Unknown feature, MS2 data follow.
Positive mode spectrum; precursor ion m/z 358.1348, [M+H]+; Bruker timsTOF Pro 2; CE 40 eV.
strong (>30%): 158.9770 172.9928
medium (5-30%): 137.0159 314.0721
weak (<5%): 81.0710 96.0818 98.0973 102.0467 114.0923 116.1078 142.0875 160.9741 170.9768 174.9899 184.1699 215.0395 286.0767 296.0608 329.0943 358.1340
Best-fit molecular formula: C18H25Cl2NO2. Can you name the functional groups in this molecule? amide, alcohol, benzene ring, pyrrolidine, aryl chloride. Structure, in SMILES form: CCC(CC)(C(=O)N1CC(C)C(CO)C1)c1ccc(Cl)c(Cl)c1.
